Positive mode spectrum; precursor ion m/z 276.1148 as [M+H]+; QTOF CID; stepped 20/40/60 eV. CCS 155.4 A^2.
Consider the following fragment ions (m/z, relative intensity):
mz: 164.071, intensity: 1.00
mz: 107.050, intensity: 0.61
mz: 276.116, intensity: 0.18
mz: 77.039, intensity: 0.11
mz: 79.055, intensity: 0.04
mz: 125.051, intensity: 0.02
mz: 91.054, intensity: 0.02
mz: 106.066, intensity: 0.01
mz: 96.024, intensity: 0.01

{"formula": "C14H14FN3O2", "smiles": "NC(=O)COc1cccc(CNc2ncccc2F)c1"}
